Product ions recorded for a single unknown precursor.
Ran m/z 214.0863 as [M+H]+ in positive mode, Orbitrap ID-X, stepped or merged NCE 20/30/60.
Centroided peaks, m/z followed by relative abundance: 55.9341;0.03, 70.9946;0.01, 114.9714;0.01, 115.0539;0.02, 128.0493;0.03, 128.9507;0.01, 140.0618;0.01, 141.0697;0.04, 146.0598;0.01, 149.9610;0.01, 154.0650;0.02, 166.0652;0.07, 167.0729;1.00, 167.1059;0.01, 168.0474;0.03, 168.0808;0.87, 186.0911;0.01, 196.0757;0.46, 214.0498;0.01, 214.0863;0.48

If [M+H]+ is correct, the neutral compound is 214.0863 - 1.0073 = 213.0790 Da.
We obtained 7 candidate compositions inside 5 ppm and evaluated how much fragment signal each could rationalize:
C13H11NO2 +0.2 ppm, 96%
C5H13ClFN5O -1.1 ppm, 17%
C5H15N3O4S +3.3 ppm, 1%
The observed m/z 167.0729 matches C12H9N+, which is contained in C13H11NO2 and absent from C5H13ClFN5O.
C13H11NO2 is favoured by the fragmentation data (+0.2 ppm; RDBE 9).
Which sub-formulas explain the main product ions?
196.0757 C13H10NO+, loss of water (H2O)
168.0808 C12H10N+, loss of formic acid (or H2O + CO) (CH2O2)
167.0729 C12H9N+, loss of CH3O2
166.0652 C12H8N+, loss of CH4O2
128.0493 C9H6N+, loss of C4H6O2
Fragment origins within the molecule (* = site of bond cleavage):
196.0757 *C(=O)C1(c2nccc3ccccc23)CC1
168.0808 *C1(c2nccc3ccccc23)CC1
167.0729 *C1(c2nccc3ccccc23)CC1
166.0652 *C1(c2nccc3ccccc23)CC1
Hence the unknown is O=C(O)C1(c2nccc3ccccc23)CC1, corresponding to C13H11NO2.
